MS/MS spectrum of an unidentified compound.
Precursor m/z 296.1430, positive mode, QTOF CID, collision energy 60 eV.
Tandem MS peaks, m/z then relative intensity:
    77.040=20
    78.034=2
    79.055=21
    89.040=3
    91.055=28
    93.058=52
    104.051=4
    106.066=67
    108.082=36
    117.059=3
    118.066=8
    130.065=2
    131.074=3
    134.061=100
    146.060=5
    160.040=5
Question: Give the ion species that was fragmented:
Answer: [M+H]+
Question: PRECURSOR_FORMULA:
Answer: C14H22N3O2S+
Question: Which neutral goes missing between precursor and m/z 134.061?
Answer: C6H14N2OS
Question: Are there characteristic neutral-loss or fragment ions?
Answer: 77.040 = phenyl
Question: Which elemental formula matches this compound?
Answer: C14H21N3O2S
Question: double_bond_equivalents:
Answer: 6
Question: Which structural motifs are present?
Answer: amide, primary amine, thioether, benzene ring
Question: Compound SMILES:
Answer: CNC(=O)c1ccc(NC(=O)C(N)CCSC)c(C)c1
